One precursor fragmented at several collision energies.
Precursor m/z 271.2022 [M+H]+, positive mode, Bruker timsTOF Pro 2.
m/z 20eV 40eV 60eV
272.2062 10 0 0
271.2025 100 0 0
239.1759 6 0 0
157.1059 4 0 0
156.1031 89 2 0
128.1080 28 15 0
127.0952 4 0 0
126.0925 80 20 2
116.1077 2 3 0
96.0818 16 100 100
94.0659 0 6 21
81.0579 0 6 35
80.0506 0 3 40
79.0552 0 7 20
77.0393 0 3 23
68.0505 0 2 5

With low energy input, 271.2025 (C14H27N2O3+) is the prominent product ion; with high energy input, 96.0818 (C6H10N+) is.
fragments: 156.1031 C8H14NO2+, 128.1080 C7H14NO+, 126.0925 C7H12NO+, 96.0818 C6H10N+, 94.0659 C6H8N+, 81.0579 C5H7N+, 80.0506 C5H6N+, 79.0552 C6H7+
formula: C14H26N2O3
smiles: COCCC1(C(=O)N2CCOC(C)(C)C2)CCNC1
